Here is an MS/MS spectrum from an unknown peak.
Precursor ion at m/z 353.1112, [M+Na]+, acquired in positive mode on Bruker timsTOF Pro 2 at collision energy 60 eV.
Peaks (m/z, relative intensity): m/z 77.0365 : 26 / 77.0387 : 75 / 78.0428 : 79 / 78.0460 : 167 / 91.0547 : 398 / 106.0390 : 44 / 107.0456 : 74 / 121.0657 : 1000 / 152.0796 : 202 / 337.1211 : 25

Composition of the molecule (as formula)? C17H18N2O5. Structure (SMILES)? COC(=O)c1ccc(C(=O)NCc2ccc(OC)cc2OC)nc1.
